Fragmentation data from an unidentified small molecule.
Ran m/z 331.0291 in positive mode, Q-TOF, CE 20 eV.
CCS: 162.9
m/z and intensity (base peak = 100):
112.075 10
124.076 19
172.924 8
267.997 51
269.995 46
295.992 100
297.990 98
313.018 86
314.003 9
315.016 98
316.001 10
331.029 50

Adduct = [M+H]+
Formula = C12H15BrN2O4
Smiles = NC(=O)CC1(O)CCCN(C(=O)c2cc(Br)co2)C1
